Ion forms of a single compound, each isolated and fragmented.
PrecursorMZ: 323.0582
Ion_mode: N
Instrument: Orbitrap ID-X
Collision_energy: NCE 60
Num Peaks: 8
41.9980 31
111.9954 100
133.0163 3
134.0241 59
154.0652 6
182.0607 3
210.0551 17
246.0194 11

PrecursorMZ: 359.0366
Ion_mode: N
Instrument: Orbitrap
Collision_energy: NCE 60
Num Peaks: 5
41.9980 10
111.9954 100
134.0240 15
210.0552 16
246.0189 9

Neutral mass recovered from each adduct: 324.0655 from 323.0582 as [M-H]-; 324.0672 from 359.0366 as [M+Cl]-.
Formula: C18H13ClN2O2
Fragments: from the [M+Cl]- precursor, 246.0189 C12H7ClN2O2-; 210.0552 C13H8NO2-; 111.9954 C5H3ClN-; 41.9980 CNO-
Smiles: O=C(Nc1ccc(Oc2ccccc2)cc1)c1ccnc(Cl)c1
